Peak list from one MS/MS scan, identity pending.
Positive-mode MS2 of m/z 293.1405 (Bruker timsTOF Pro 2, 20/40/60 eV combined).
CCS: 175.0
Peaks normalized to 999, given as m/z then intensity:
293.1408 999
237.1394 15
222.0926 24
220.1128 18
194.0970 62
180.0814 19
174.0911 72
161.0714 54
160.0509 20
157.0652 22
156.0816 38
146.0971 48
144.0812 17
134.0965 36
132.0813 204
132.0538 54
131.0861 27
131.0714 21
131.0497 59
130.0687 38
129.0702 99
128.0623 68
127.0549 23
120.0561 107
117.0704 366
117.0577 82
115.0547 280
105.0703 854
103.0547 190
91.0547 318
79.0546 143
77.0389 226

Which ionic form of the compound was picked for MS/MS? [M+H]+
Interpreted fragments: 117.0704 C9H9+, 115.0547 C9H7+, 105.0703 C8H9+, 91.0547 C7H7+, 77.0389 C6H5+
What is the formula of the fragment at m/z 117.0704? C9H9+
What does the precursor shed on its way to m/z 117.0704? C8H8N4O
Diagnostic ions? 91.0547 = benzyl/tropylium, 77.0389 = phenyl
So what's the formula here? C17H16N4O
Total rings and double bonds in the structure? 12
SMILES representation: O=C(Cn1nnc2ccccc21)NC1CC1c1ccccc1
